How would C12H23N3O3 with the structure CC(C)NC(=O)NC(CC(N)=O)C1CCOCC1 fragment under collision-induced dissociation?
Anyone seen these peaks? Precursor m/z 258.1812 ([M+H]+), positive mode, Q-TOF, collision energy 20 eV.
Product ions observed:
abundant (over 30%): 114.0918 [C6H12NO+]	173.1288 [C8H17N2O2+] | less abundant (5 to 30%): 97.0654 [C6H9O+]	156.1028 [C8H14NO2+]	241.1543 [C12H21N2O3+] | low abundance (up to 5%): 126.0922 [C7H12NO+]
Ion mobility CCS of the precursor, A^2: 162.0
